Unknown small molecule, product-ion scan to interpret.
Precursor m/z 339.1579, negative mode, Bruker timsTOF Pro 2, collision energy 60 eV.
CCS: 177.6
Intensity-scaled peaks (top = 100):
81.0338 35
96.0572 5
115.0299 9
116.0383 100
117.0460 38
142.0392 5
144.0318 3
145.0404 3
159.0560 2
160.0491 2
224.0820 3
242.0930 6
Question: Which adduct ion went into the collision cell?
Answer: [M-H]-
Question: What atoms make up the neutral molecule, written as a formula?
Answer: C17H20N6O2
Question: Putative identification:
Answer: 1-(1H-1,3-benzodiazole-4-carbonyl)-3-[(4-methyl-4H-1,2,4-triazol-3-yl)methyl]piperidin-3-ol
Question: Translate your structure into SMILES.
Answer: Cn1cnnc1CC1(O)CCCN(C(=O)c2cccc3[nH]cnc23)C1
